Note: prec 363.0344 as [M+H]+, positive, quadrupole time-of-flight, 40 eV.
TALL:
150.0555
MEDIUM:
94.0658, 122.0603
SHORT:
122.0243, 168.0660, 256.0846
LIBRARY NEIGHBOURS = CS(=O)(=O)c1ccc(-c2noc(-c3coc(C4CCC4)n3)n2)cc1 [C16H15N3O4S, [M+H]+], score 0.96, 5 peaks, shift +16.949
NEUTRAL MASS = 362.0266
FORMULA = C16H15BrN2O3
FRAGMENTS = 256.0846 C14H12N2O3+, 150.0555 C8H8NO2+, 122.0603 C7H8NO+, 94.0658 C6H8N+
GROUPS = amide; benzene ring; aryl bromide
SMILES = O=C(c1coc(C2CCC2)n1)N1CCOc2c(Br)cccc21
